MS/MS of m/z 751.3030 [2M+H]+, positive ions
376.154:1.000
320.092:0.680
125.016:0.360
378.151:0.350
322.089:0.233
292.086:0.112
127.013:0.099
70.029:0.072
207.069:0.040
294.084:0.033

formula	C18H22ClN5O2
fragments	125.016 C7H6Cl+, 70.029 C3H4NO+
groups	amide, lactam, benzene ring, piperazine, aryl chloride
smiles	CC(C)(C)n1cc(C(=O)N2CCN(Cc3ccc(Cl)cc3)C(=O)C2)nn1
instrument	Bruker timsTOF Pro 2
collision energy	20/40/60 eV combined
ccs	257.7
